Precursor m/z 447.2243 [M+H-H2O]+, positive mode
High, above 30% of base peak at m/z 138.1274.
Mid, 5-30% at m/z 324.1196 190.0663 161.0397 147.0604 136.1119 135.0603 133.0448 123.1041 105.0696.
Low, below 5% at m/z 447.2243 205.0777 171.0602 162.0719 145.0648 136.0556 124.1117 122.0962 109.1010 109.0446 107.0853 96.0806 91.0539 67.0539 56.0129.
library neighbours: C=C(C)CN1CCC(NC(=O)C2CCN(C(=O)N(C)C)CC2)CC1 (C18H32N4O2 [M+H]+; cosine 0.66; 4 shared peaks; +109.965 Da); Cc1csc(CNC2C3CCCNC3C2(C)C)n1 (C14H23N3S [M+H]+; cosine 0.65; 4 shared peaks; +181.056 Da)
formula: C28H30F2N2O2
diagnostic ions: 109.0446 = fluorobenzyl
smiles: C(=C1CN(CC2=CC(C)(C)N(O)C2(C)C)CC(=Cc2ccc(F)cc2)C1=O)c1ccc(F)cc1
instrument: Orbitrap ID-X
collision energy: merged NCE 20/30/60
